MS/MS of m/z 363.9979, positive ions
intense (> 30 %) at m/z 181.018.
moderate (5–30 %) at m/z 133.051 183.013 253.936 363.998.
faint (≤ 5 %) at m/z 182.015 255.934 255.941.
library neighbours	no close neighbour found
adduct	[M+Na]+
formula	C14H16BrNO2S
smiles	Cc1cc(Br)ccc1CS(=O)Cc1nc(C)c(C)o1
instrument	Bruker timsTOF Pro 2
collision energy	20 eV
ccs	174.6
